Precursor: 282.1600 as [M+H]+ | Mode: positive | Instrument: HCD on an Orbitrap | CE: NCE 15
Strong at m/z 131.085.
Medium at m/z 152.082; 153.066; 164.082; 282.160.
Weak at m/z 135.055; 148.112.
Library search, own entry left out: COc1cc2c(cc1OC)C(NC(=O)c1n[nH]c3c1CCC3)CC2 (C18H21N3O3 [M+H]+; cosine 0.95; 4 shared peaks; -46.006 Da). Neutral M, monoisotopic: 281.1528. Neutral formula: C17H19N3O. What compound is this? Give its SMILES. O=C(NC(c1ccccc1)C1CC1)c1cc(C2CC2)[nH]n1.
